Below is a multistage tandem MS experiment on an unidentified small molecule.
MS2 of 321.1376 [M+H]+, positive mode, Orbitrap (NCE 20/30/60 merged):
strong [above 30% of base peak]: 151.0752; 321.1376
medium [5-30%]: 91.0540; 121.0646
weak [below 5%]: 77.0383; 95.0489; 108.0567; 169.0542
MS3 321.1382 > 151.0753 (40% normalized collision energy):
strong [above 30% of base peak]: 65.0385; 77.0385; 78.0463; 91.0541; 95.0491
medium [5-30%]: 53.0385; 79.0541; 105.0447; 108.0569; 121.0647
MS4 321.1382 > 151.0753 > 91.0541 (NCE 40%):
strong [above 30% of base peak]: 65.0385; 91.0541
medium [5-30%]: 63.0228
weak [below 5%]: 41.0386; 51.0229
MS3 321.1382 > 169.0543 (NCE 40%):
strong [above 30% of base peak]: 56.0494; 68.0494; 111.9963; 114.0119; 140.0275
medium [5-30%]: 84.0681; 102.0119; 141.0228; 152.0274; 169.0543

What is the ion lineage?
C15H21N4O2S+ -(C6H10N4S)-> C9H11O2+ -(C2H4O2)-> C7H7+
C15H21N4O2S+ -(C9H12O2)-> C6H9N4S+
1. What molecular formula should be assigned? C15H20N4O2S
2. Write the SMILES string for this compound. COc1cc(CN2CCN(c3cnsn3)CC2)cc(OC)c1
3. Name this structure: 1-[(3,5-dimethoxyphenyl)methyl]-4-(1,2,5-thiadiazol-3-yl)piperazine
